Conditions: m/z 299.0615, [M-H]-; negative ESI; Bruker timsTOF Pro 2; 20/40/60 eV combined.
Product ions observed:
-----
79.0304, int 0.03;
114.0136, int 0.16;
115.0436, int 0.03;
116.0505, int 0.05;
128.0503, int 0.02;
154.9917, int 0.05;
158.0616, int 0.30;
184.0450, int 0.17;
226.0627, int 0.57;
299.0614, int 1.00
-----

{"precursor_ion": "C14H11N4O2S-", "fragments": "158.0616 C10H8NO-, 116.0505 C8H6N-, 114.0136 C3H4N3S-", "formula": "C14H12N4O2S", "groups": "amide, benzene ring", "smiles": "Cc1nnc(NC(=O)c2c(-c3ccccc3)noc2C)s1"}
